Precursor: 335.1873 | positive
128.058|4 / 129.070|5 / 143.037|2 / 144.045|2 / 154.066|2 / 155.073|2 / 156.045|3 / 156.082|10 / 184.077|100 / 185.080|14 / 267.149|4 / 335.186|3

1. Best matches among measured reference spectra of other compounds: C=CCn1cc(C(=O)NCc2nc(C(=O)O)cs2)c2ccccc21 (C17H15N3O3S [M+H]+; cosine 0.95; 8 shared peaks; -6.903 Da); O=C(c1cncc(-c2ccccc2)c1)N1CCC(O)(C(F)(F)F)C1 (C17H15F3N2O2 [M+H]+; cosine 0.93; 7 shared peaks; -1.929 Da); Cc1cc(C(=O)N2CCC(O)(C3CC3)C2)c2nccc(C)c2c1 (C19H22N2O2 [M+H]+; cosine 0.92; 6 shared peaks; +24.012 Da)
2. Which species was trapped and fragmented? [M+H]+
3. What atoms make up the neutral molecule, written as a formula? C20H22N4O
4. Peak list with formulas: 267.149 C17H19N2O+; 184.077 C12H10NO+; 156.082 C11H10N+
5. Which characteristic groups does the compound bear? amide; benzene ring; indole; pyrrolidine; pyrazole
6. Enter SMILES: C=CCn1cc(C(=O)N2CCCC2Cn2cccn2)c2ccccc21
7. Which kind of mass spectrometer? Bruker timsTOF Pro 2
8. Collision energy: stepped 20/40/60 eV
9. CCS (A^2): 183.9
